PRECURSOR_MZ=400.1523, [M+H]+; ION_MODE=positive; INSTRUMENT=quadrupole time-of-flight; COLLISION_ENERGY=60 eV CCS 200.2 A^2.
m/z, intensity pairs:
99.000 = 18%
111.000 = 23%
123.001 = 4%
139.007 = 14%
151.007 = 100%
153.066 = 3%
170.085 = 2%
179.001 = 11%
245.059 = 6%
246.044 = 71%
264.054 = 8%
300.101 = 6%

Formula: C20H22ClN5O2
Smiles: O=C(NC1CN(C(=O)c2nc(C3CC3)n(-c3ccccc3Cl)n2)C1)C1CCC1
Name: N-{1-[1-(2-chlorophenyl)-5-cyclopropyl-1H-1,2,4-triazole-3-carbonyl]azetidin-3-yl}cyclobutanecarboxamide
